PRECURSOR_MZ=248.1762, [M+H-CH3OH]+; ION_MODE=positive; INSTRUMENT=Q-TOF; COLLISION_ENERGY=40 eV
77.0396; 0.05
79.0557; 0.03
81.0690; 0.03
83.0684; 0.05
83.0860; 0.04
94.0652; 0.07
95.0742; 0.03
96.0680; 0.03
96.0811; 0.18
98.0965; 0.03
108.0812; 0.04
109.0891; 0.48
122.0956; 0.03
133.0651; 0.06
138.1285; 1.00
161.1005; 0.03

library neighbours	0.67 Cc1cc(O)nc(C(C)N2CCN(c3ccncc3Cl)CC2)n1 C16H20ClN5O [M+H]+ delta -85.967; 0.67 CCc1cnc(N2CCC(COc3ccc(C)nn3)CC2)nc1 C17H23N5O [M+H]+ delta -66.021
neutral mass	279.1947
formula	C15H25N3O2
fragments	138.1285 C9H16N+, 109.0891 C7H11N+, 96.0811 C6H10N+
smiles	C1CCN(Cc2nc(C3CC3)no2)C1(CCC)COC
name	3-cyclopropyl-5-{[2-(methoxymethyl)-2-propylpyrrolidin-1-yl]methyl}-1,2,4-oxadiazole
